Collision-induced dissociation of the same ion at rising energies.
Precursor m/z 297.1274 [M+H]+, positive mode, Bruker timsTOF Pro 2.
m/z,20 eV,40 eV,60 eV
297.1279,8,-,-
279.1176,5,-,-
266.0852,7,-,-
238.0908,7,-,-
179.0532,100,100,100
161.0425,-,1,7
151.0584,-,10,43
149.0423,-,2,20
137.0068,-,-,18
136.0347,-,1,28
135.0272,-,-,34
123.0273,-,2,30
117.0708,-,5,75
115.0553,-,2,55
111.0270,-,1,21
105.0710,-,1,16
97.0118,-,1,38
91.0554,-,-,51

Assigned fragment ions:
179.0532 C10H11OS+; 151.0584 C9H11S+; 149.0423 C9H9S+; 137.0068 C7H5OS+; 136.0347 C8H8S+; 135.0272 C8H7S+; 123.0273 C7H7S+; 111.0270 C6H7S+
Provide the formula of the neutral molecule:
C14H20N2O3S
Write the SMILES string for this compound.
C1(C)CCc2c(C(=O)NCC(O)C(=O)NC)csc2C1
